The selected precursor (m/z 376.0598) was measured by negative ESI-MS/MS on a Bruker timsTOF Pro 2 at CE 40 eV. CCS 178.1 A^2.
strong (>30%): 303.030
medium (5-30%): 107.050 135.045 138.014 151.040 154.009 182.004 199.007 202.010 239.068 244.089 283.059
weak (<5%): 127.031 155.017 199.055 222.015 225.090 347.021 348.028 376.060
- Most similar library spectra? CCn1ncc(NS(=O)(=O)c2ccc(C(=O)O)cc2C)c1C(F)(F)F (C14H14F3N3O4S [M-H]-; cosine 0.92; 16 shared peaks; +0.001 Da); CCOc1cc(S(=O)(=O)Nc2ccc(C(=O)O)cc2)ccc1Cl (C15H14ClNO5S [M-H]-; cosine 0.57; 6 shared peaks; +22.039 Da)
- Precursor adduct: [M-H]-
- From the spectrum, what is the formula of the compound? C14H14F3N3O4S
- Structure, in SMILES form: CCn1ncc(NS(=O)(=O)c2ccc(C(=O)O)c(C)c2)c1C(F)(F)F
